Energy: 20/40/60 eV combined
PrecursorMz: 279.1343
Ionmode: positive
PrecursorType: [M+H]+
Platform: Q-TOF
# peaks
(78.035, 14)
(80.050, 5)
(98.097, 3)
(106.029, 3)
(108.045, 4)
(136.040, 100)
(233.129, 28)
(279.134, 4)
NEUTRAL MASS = 278.1267
FRAGMENTS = 233.129 C13H17N2O2+, 136.040 C7H6NO2+, 108.045 C6H6NO+, 80.050 C5H6N+, 78.035 C5H4N+
FORMULA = C14H18N2O4
SMILES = O=C(NC1(C(=O)O)CCCCC1)c1cccnc1OC
